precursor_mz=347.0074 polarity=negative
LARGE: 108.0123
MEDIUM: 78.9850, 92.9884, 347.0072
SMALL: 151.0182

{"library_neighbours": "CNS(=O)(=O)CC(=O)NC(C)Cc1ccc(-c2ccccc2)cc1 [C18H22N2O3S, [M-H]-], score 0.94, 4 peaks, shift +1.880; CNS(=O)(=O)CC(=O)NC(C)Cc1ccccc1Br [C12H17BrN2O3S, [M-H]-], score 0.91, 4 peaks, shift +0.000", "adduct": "[M-H]-", "formula": "C12H17BrN2O3S", "precursor_ion": "C12H16BrN2O3S-", "fragments": "151.0182 C3H7N2O3S-, 108.0123 C2H6NO2S-, 92.9884 CH3NO2S-, 78.9850 CH3O2S-", "smiles": "CNS(=O)(=O)CC(=O)NC(C)Cc1ccc(Br)cc1", "instrument": "Bruker timsTOF Pro 2", "collision_energy": "20 eV", "ccs": "169.7"}
